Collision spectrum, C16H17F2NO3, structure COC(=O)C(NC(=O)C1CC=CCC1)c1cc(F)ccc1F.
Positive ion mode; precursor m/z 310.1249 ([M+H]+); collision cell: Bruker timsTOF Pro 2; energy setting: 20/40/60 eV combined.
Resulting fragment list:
81.0707 ... 100%, 202.0683 ... 71%, 142.0472 ... 36%, 157.0468 ... 34%, 79.0550 ... 28%, 185.0416 ... 13%, 109.0655 ... 9%, 310.1260 ... 9%, 127.0367 ... 7%, 77.0393 ... 5%, 250.1044 ... 3%
